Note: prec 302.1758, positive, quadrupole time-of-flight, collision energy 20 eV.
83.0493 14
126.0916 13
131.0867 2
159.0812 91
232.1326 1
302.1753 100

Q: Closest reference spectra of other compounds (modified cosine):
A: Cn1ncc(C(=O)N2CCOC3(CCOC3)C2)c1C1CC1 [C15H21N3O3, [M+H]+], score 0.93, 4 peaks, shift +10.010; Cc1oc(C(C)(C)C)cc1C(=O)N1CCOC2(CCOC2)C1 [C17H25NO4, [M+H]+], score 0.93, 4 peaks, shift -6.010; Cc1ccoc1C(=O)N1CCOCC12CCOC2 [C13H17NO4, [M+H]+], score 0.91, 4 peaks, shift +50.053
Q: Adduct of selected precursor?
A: [M+H]+
Q: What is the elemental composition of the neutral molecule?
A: C18H23NO3
Q: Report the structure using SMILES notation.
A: C12(CCOC1)CN(C(=O)c1cccc3c1CCCC3)CCO2
